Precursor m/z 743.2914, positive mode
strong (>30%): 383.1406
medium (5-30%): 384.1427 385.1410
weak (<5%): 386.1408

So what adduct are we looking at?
[2M+Na]+
Exact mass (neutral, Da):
360.1508
Elemental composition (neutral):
C19H24N2O3S
Elemental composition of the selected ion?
C38H48N4NaO6S2+
Which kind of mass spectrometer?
Bruker timsTOF Pro 2
Collision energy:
40 eV
CCS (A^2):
259.6
